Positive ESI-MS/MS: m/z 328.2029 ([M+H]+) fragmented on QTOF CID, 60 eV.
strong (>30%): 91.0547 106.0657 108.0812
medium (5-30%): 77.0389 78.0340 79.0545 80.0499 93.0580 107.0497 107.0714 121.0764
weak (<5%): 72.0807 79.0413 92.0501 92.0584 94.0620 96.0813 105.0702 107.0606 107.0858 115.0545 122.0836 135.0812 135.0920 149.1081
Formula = C19H25N3O2
Smiles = CCOc1ccccc1CNC(=O)N(CC)C(C)c1cccnc1
Name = 3-[(2-ethoxyphenyl)methyl]-1-ethyl-1-[1-(pyridin-3-yl)ethyl]urea
